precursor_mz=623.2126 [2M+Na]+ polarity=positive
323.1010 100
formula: C16H16N2O4
fragments: 323.1010 C16H16N2NaO4+
instrument: Bruker timsTOF Pro 2
collision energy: stepped 20/40/60 eV
ccs: 239.0
